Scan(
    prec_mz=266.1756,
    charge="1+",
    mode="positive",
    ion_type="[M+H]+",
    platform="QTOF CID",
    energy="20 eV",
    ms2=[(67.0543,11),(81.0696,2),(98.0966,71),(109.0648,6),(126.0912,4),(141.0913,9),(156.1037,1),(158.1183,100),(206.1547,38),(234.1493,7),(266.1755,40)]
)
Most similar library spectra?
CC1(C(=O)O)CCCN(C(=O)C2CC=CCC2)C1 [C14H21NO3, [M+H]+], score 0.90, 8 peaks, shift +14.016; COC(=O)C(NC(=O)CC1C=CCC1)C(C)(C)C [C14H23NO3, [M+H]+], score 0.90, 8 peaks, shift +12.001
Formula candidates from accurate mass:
C8H23N7OS (-0.6 ppm), C15H23NO3 (+2.0 ppm), C12H24FNO4 (-2.3 ppm), C13H20FN5 (-7.4 ppm), C8H20FN7O2 (+7.8 ppm); 8 CHNOPSFCl formulas within 10 ppm
Formula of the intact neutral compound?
C15H23NO3
Which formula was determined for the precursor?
C15H24NO3+
What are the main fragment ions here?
206.1547 C13H20NO+, 158.1183 C8H16NO2+, 141.0913 C8H13O2+, 98.0966 C6H12N+, 67.0543 C5H7+
What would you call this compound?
methyl 1-[2-(cyclopent-2-en-1-yl)acetamido]cyclohexane-1-carboxylate
SMILES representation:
O=C(OC)C1(NC(=O)CC2C=CCC2)CCCCC1
